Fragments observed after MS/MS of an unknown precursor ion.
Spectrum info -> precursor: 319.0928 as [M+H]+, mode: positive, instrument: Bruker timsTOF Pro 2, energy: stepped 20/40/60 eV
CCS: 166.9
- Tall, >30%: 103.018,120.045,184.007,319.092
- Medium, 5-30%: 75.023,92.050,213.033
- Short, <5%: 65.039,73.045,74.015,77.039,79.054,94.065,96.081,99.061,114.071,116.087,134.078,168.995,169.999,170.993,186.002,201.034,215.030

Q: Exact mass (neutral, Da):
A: 318.0850
Q: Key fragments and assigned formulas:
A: 213.033 C8H9N2O3S+; 184.007 C7H6NO3S+; 120.045 C7H6NO+; 103.018 C7H3O+; 75.023 C6H3+
Q: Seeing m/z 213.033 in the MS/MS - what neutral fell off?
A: C5H8F2
Q: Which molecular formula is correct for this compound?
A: C13H16F2N2O3S
Q: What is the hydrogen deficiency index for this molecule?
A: 6
Q: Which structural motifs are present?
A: amide; sulfonamide; benzene ring
Q: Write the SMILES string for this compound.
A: CC1(CC(F)F)CN(S(=O)(=O)c2ccc(C(N)=O)cc2)C1
